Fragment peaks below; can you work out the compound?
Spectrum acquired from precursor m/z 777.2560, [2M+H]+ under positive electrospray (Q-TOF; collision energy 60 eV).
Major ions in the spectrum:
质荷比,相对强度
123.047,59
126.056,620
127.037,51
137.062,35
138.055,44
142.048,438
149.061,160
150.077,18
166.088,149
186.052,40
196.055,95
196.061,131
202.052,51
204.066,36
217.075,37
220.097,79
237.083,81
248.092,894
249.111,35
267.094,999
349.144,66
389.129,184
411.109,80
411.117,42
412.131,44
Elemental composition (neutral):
C20H18F2N2O4
Proposed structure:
O=C(C1CC(=O)N(c2c(F)cccc2F)C1)N1CCOc2cc(O)ccc2C1
